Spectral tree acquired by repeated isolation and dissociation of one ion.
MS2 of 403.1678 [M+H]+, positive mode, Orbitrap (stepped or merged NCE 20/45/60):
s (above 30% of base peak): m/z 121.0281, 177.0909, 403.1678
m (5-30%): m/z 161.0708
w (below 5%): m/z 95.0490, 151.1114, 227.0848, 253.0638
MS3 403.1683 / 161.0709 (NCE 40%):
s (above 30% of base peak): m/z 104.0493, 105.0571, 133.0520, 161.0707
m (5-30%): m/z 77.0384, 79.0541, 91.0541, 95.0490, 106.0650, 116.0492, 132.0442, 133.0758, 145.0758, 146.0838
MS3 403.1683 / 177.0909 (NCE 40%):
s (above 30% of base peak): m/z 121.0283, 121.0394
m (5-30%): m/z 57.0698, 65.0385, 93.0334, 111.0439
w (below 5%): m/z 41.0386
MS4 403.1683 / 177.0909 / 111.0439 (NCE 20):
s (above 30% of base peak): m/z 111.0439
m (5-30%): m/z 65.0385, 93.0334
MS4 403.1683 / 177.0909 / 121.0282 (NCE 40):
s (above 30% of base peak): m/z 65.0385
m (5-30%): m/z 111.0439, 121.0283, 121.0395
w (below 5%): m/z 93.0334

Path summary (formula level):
C21H27N2O4S+, minus C12H18O3S gives C9H9N2O+
C21H27N2O4S+, minus C10H14N2O2S gives C11H13O2+, minus C4H8 gives C7H5O2+
FORMULA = C21H26N2O4S
SMILES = c1(C(=O)Nc2cc(N3CCCS3(=O)=O)ccc2C)ccc(OCCCC)cc1
